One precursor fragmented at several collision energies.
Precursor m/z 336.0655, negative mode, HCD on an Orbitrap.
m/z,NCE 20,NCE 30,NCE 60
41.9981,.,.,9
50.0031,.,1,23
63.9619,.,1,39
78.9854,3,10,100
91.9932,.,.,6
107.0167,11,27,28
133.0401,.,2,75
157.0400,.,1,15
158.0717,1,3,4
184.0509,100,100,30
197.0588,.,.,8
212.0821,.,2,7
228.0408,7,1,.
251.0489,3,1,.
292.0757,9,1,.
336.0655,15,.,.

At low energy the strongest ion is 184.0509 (C10H6N3O-), but at high energy 78.9854 (CH3O2S-) outgrows it.
{"adduct": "[M-H]-", "fragments": "184.0509 C10H6N3O-, 157.0400 C9H5N2O-, 107.0167 C3H7O2S-, 78.9854 CH3O2S-, 63.9619 O2S-, 50.0031 C3N-", "formula": "C14H15N3O5S", "smiles": "CC(C(=O)Nc1cccc(-n2ccc(C(=O)O)n2)c1)S(C)(=O)=O"}
